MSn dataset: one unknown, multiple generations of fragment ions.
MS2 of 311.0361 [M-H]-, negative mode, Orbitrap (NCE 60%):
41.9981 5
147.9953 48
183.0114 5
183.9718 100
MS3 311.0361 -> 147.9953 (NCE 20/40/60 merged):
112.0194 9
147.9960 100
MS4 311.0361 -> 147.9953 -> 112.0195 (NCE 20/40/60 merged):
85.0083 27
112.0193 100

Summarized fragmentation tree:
C14H13Cl2N2O2- -(C6H10ClNO2)-> C8H3ClN- -(ClH)-> C8H2N-
formula: C14H14Cl2N2O2
smiles: CC1(NC(=O)c2cc3c(Cl)c(Cl)ccc3[nH]2)CCOC1
